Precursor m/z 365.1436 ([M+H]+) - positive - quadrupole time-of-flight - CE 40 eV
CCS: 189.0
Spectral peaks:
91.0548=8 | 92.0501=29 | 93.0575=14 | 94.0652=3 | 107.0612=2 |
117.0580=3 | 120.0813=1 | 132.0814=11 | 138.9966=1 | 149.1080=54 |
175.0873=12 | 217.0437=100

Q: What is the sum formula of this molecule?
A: C20H20N4OS
Q: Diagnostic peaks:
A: 91.0548 = benzyl/tropylium
Q: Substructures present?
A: urea; benzene ring; pyridine; thiazole
Q: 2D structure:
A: O=C(Nc1ncc(Cc2ccccc2)s1)N(Cc1ccccn1)C1CC1
